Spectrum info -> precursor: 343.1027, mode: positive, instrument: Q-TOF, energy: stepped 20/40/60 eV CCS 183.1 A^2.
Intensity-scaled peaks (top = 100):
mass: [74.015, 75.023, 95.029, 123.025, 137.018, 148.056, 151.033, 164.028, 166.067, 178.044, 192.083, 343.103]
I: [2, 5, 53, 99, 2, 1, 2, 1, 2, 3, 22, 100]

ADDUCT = [M+H]+
FORMULA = C17H15FN4OS
SMILES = O=C(c1cccc(F)c1)N1CCN(c2nc3cccnc3s2)CC1
NAME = 1-(3-fluorobenzoyl)-4-{[1,3]thiazolo[5,4-b]pyridin-2-yl}piperazine
